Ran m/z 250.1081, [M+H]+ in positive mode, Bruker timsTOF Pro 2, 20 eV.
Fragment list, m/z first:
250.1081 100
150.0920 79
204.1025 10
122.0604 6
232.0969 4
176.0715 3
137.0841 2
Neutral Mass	249.1001
Precursor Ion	C13H16NO4+
Fragments	204.1025 C12H14NO2+; 150.0920 C9H12NO+; 122.0604 C7H8NO+
Neutral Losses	CH2O2 (formic acid (or H2O + CO)) to 204.1025
Formula	C13H15NO4
Rdbe	7
Groups	carboxylic acid, lactam, benzene ring
Smiles	CCOc1ccc(N2CC(C(=O)O)CC2=O)cc1
